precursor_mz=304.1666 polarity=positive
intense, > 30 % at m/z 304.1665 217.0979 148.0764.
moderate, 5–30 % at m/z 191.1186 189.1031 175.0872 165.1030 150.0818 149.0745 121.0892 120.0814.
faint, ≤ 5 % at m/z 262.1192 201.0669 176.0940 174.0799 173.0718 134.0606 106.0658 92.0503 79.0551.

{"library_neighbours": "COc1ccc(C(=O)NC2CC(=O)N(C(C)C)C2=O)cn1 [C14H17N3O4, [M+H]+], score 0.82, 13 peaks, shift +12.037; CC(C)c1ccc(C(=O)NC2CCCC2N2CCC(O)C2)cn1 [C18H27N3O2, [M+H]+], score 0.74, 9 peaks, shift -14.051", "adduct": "[M+H]+", "formula": "C16H21N3O3", "fragments": "217.0979 C12H13N2O2+, 191.1186 C11H15N2O+, 189.1031 C11H13N2O+, 175.0872 C10H11N2O+, 165.1030 C9H13N2O+, 148.0764 C9H10NO+, 121.0892 C8H11N+, 120.0814 C8H10N+", "smiles": "c1(C(C)C)ccc(C(=O)NC2CC(=O)N(C(C)C)C2=O)cn1", "name": "N-[2,5-dioxo-1-(propan-2-yl)pyrrolidin-3-yl]-6-(propan-2-yl)pyridine-3-carboxamide", "instrument": "Bruker timsTOF Pro 2", "collision_energy": "stepped 20/40/60 eV"}
